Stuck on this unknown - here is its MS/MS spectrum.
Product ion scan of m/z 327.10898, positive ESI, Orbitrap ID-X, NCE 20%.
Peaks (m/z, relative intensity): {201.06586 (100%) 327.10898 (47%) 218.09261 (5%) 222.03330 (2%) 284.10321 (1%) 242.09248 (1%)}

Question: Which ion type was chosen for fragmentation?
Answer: [M+H]+
Question: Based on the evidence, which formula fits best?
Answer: C16H14N4O4
Question: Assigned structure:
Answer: Cc1ocnc1C(=O)NCc1cccc(-n2ccc(C(=O)O)n2)c1
